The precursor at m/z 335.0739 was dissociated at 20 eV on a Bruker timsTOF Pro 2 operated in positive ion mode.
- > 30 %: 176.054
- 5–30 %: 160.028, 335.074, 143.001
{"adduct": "[M+H]+", "neutral_mass": "334.0655", "precursor_ion": "C15H16ClN4OS+", "fragments": "176.054 C10H10NS+, 160.028 C5H7ClN3O+, 143.001 C5H4ClN2O+", "formula": "C15H15ClN4OS", "rdbe": "10", "groups": "amide, benzene ring, pyrazole, thiazole, aryl chloride", "smiles": "Cn1cc(Cl)c(C(=O)NC(C)(C)c2nc3ccccc3s2)n1"}
